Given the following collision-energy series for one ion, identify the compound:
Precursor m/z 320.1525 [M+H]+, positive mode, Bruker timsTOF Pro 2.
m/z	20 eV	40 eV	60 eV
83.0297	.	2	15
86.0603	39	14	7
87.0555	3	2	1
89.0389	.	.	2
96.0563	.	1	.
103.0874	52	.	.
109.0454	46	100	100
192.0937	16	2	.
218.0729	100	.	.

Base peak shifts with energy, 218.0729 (C11H9FN3O+) first, then 109.0454 (C7H6F+) at the top of the ramp.
- what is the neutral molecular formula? C15H18FN5O2
- SMILES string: CC(=O)NCCNC(=O)Nc1ccnn1Cc1ccccc1F
